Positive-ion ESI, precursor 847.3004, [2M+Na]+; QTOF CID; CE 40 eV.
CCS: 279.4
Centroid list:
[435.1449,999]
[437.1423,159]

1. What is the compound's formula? C23H25ClN2O3
